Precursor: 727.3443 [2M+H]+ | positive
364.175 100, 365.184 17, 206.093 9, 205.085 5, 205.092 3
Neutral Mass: 363.1682
Formula: C19H25NO6
Precursor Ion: C38H51N2O12+
Fragments: 364.175 C19H26NO6+; 206.093 C12H14O3+; 205.085 C12H13O3+
Smiles: O=C(O)CC1(NC(=O)c2ccc(OCC3CCCO3)cc2)CCOCC1
Instrument: Bruker timsTOF Pro 2
Collision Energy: 20 eV
Ccs: 267.0
